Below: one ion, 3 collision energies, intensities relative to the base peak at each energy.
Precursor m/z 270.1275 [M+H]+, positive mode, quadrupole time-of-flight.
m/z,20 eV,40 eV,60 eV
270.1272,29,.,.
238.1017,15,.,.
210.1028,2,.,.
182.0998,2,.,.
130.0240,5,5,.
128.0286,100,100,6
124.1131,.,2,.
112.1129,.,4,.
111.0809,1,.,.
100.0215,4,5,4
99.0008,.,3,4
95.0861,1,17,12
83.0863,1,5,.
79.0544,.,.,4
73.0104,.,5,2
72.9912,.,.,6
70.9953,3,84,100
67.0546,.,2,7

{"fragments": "238.1017 C11H16N3OS+; 128.0286 C4H6N3S+; 95.0861 C7H11+", "formula": "C12H19N3O2S", "smiles": "COC(=O)C1(CNCc2csnn2)CCCCC1"}
